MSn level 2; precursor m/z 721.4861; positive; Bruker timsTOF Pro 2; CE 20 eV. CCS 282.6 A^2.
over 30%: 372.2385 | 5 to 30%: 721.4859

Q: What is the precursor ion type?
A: [2M+Na]+
Q: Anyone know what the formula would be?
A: C18H31N5O2
Q: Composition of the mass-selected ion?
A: C36H62N10NaO4+
